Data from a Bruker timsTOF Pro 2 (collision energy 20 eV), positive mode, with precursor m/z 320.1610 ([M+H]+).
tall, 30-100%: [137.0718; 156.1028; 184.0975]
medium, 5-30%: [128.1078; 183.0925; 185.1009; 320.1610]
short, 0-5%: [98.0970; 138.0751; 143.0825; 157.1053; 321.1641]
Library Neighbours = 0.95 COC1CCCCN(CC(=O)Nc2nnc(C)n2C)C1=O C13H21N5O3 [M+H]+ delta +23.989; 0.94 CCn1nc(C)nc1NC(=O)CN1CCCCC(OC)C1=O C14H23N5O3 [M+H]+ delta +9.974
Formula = C16H21N3O4
Smiles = COC1CCCCN(CC(=O)N2CCOc3ncccc32)C1=O
